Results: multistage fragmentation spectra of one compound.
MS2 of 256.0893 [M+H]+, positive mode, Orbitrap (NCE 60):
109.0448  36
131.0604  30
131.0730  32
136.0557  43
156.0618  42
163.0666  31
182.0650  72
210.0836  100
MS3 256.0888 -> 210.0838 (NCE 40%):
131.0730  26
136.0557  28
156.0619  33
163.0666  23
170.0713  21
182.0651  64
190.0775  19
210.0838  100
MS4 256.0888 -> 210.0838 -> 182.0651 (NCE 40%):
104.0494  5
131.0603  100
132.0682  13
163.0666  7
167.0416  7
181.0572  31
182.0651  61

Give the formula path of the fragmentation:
C11H12F2N3O2+ -(CH2O2)-> C10H10F2N3+ -(CH2N)-> C9H8F2N2+
1. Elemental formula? C11H11F2N3O2
2. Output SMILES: Cc1cc(C(F)F)c2c(C)nn(CC(=O)O)c2n1
